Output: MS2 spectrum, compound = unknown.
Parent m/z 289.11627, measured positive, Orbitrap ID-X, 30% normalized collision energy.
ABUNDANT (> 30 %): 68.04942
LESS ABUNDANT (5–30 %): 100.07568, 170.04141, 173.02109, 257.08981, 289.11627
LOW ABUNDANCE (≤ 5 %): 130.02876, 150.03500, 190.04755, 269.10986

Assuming [M+H]+, what neutral mass results? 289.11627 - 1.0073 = 288.1090 Da.
Accurate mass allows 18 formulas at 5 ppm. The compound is C13H15F3N2O2 (+1.5 ppm, 6 rings plus double bonds).
Annotated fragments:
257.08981 C12H12F3N2O+, loss of methanol (CH4O)
173.02109 C8H4F3O+, loss of C5H12N2O
170.04141 C8H6F2NO+, loss of C5H10FNO
100.07568 C5H10NO+, loss of C8H6F3NO
68.04942 C4H6N+, loss of C9H10F3NO2
Hence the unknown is C1NCC(OC)C1NC(=O)c1ccccc1C(F)(F)F, corresponding to C13H15F3N2O2.
